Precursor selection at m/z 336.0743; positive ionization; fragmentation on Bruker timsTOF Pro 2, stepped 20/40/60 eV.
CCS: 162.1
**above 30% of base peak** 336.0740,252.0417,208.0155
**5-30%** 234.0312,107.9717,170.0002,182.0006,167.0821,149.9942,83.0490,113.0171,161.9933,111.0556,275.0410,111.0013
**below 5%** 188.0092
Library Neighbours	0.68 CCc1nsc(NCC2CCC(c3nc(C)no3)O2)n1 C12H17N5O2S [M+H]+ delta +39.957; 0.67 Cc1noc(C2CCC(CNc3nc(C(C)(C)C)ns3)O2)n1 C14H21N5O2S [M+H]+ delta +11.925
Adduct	[M+H]+
Formula	C11H12F3N5O2S
Smiles	Cc1noc(C2CCC(CNc3nc(C(F)(F)F)ns3)O2)n1
